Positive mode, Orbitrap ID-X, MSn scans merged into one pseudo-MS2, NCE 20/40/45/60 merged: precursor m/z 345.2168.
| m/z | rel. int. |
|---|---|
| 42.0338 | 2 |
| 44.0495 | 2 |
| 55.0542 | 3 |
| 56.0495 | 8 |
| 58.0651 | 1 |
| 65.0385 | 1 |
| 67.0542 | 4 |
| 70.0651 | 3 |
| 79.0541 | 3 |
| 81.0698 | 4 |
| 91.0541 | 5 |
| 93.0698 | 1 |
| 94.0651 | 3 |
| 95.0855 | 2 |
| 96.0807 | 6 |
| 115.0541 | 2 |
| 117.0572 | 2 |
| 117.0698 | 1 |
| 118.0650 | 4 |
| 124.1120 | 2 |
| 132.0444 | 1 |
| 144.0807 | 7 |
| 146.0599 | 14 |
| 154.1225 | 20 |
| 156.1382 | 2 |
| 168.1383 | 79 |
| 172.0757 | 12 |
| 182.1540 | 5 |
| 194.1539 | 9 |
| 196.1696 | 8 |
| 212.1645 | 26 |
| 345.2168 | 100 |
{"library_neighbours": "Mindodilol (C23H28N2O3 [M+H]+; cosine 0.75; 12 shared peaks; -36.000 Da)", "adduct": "[M+H]+", "candidate_formulas": "C16H32F3O2P (+0.9 ppm), C20H28N2O3 (-1.4 ppm), C13H25FN8O2 (+3.1 ppm); 15 CHNOPSFCl formulas within 5 ppm", "formula": "C20H28N2O3", "precursor_ion": "C20H29N2O3+", "fragments": "212.1645 C12H22NO2+; 172.0757 C11H10NO+; 168.1383 C10H18NO+; 154.1225 C9H16NO+; 146.0599 C9H8NO+", "groups": "alcohol, tertiary amine, benzene ring, indole, piperidine", "smiles": "O(CC(O)CN1CCC2(CCOCC2)CC1)c1ccc2cc[nH]c2c1"}
